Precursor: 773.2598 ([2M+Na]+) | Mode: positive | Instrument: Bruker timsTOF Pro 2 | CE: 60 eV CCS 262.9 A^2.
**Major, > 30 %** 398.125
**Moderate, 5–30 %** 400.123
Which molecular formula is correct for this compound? C19H22ClN3O3. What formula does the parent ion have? C38H44Cl2N6NaO6+.
